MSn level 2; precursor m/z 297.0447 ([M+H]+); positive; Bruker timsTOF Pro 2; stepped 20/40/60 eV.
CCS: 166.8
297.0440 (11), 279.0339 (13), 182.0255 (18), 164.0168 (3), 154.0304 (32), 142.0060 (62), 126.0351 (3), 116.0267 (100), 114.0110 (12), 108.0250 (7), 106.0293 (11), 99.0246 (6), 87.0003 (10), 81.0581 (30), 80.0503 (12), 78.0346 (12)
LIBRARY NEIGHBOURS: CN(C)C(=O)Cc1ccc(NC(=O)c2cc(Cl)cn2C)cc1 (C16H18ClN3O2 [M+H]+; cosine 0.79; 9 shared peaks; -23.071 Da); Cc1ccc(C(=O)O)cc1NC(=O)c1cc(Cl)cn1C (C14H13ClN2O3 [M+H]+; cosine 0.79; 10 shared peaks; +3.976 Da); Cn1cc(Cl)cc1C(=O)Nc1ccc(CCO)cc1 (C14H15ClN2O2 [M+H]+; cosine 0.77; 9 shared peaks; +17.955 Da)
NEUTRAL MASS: 296.0364
FORMULA: C13H10ClFN2O3
FRAGMENTS: 279.0339 C13H9ClFN2O2+; 182.0255 C8H5FNO3+; 154.0304 C7H5FNO2+; 116.0267 C5H7ClN+; 114.0110 C5H5ClN+; 81.0581 C5H7N+
NEUTRAL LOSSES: H2O (water) to 279.0339
SMILES: Cn1cc(Cl)cc1C(=O)Nc1cc(C(=O)O)ccc1F
